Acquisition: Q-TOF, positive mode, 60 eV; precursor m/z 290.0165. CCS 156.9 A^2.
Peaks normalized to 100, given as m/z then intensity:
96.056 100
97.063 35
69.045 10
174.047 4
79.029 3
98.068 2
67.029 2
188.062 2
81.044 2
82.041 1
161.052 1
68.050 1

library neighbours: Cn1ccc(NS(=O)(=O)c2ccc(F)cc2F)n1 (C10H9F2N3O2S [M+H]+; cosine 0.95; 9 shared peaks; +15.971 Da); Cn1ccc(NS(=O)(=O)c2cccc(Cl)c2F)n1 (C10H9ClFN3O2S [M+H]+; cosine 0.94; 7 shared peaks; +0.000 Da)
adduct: [M+H]+
neutral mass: 289.0088
candidate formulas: C10H9ClFN3O2S (+1.5 ppm), C11HF6N3 (+6.1 ppm), C12H7ClF3NO2 (-8.7 ppm); 51 CHNOPSFCl formulas within 10 ppm
formula: C10H9ClFN3O2S
fragments: 96.056 C4H6N3+; 69.045 C3H5N2+
smiles: Cn1ccc(NS(=O)(=O)c2ccc(Cl)cc2F)n1
